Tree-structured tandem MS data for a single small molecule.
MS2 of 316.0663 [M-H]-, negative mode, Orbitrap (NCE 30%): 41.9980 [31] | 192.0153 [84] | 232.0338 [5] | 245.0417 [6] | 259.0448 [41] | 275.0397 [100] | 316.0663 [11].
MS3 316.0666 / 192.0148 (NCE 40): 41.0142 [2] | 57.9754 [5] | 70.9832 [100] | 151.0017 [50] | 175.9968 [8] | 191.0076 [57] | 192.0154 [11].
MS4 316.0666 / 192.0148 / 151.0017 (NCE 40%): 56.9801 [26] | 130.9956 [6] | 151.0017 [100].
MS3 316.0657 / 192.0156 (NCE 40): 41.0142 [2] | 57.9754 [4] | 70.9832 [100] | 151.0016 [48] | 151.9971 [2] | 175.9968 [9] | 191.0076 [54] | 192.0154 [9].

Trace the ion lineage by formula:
C14H11FN5OS-, minus C5H6N3O gives C9H5FN2S-, minus CHN2 gives C8H4FS-
Based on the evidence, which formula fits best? C14H12FN5OS. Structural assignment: CC(=NNc1nc(-c2ccc(F)cc2)cs1)c1nonc1C.
